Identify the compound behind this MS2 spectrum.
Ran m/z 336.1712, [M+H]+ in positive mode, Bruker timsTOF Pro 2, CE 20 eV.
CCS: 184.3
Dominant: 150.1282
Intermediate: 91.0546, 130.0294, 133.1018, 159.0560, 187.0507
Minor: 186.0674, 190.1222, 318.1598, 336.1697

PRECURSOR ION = C20H22N3O2+
DIAGNOSTIC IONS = 91.0546 = benzyl/tropylium
FORMULA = C20H21N3O2
RDBE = 12
SMILES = C(C)(CCc1ccccc1)NC(=O)CNC(=O)c1ccc(C#N)cc1
